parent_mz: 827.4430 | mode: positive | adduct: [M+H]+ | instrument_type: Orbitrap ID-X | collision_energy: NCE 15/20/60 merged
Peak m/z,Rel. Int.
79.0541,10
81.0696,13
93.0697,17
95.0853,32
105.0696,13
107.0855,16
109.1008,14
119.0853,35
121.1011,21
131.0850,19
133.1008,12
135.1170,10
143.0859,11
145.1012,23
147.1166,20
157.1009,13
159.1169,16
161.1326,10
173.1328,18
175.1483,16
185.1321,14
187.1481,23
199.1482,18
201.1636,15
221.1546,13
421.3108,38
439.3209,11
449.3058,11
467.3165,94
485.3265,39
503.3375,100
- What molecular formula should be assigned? C42H66O16
- Assign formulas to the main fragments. 503.3375 C30H47O6+; 485.3265 C30H45O5+; 467.3165 C30H43O4+
- Classification: Lipids and lipid-like molecules > Prenol lipids > Terpene glycosides
- Report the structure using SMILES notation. CC1CCC2(C(=O)OC3OC(COC4OC(CO)C(O)C(O)C4O)C(O)C(O)C3O)CCC3(C)C(=CCC4C5(C)CCC(O)C(C)(C(=O)O)C5CCC43C)C2C1(C)O
